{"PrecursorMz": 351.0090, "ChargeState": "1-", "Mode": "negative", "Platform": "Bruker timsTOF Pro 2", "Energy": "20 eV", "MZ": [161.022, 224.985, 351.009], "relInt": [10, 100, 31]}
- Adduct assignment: [M-H]-
- Formula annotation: C12H11F3N2O3S2
- Which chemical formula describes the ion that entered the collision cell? C12H10F3N2O3S2-
- What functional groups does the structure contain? phenol; sulfonamide; benzene ring; thiazole; trifluoromethyl
- Which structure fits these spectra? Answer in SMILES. Cc1csc(CNS(=O)(=O)c2cc(C(F)(F)F)ccc2O)n1
- Name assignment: 2-hydroxy-N-[(4-methyl-1,3-thiazol-2-yl)methyl]-5-(trifluoromethyl)benzene-1-sulfonamide
